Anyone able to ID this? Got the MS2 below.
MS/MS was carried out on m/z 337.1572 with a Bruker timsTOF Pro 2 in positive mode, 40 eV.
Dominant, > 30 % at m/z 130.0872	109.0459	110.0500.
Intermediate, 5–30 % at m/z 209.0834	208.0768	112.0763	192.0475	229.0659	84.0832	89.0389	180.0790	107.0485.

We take [M+H]+, so the intact neutral weighs 337.1572 - 1.0073 = 336.1499 Da.
Of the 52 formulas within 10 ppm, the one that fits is C17H21FN2O4 (+4.1 ppm, RDBE 8).
Going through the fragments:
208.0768 C11H11FNO2+, loss of C6H11NO2
192.0475 C10H7FNO2+, loss of C7H15NO2
130.0872 C6H12NO2+, loss of C11H10FNO2
112.0763 C6H10NO+, loss of C11H12FNO3
109.0459 C7H6F+, loss of C10H16N2O4; fluorobenzyl
107.0485 C7H7O+, loss of C10H15FN2O3
89.0389 C7H5+, loss of C10H17FN2O4
Substructures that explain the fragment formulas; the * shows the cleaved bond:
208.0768 *C(=O)CN(C)C(=O)Cc1cccc(F)c1
192.0475 *C(=O)CN(*)C(=O)Cc1cccc(F)c1
130.0872 *N1CCCC(C(=O)O)C1
109.0459 *Cc1cccc(F)c1
We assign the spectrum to 1-{2-[2-(3-fluorophenyl)-N-methylacetamido]acetyl}piperidine-3-carboxylic acid, formula C17H21FN2O4, SMILES CN(CC(=O)N1CCCC(C(=O)O)C1)C(=O)Cc1cccc(F)c1.
